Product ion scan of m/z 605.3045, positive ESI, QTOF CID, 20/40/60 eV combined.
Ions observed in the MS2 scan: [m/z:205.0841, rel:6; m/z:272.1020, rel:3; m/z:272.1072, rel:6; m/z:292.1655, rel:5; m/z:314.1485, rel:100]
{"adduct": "[2M+Na]+", "formula": "C15H21N3O3", "precursor_ion": "C30H42N6NaO6+", "smiles": "CC(C)Oc1cccc(C(=O)NC2CCCCNC2=O)n1"}
